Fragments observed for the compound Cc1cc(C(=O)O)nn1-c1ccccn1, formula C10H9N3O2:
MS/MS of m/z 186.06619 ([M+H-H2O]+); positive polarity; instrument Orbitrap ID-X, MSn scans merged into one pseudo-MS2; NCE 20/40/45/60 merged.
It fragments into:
[186.06614, 1.00] (C10H8N3O+)
[96.04421, 0.49]
[158.07116, 0.18] (C9H8N3+)
[51.02285, 0.16]
[90.03367, 0.15]
[78.03362, 0.15] (C5H4N+)
[118.05238, 0.10]
